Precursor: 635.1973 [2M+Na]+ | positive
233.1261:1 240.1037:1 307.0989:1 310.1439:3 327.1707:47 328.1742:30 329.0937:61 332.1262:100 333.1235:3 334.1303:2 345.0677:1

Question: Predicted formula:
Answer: C15H18N2O3S
Question: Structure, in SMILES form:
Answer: CC1(C)CCCN1S(=O)(=O)c1ccccc1-c1ccno1
Question: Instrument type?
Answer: Bruker timsTOF Pro 2
Question: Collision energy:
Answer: 20 eV
Question: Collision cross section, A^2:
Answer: 236.5
